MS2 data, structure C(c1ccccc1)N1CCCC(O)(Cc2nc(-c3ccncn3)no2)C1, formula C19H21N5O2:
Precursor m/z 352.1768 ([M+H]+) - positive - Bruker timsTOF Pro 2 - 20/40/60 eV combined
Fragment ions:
strong (>30%): 91.055 [C7H7+] 352.177 [C19H22N5O2+]
medium (5-30%): 186.128 [C13H16N+] 190.123 [C12H16NO+] 334.166 [C19H20N5O+]
weak (<5%): 172.113 [C12H14N+] 212.107 229.134 306.172 [C18H20N5+]
